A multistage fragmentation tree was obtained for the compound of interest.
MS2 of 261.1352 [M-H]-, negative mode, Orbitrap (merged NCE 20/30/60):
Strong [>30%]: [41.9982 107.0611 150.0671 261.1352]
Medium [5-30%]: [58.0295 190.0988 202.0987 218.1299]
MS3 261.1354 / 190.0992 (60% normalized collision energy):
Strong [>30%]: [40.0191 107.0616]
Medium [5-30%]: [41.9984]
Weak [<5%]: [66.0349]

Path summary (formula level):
C13H17N4O2-, minus C3H5NO gives C10H12N3O-
Suggest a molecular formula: C13H18N4O2
Connectivity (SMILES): Cc1ncc(C(=O)NC2(CC(N)=O)CCC2)c(C)n1
